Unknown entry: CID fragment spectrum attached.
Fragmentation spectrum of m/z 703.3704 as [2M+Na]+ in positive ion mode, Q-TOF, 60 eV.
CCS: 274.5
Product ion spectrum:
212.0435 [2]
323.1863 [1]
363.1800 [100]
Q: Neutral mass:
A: 340.1899
Q: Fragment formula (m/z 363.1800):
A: C19H24N4NaO2+
Q: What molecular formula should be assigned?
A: C19H24N4O2
Q: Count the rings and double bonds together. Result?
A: 10
Q: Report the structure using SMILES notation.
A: O=C(c1ncn(-c2ccccc2)n1)N1CCCC1C1CCCCC1O
Q: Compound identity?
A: 2-[1-(1-phenyl-1H-1,2,4-triazole-3-carbonyl)pyrrolidin-2-yl]cyclohexan-1-ol
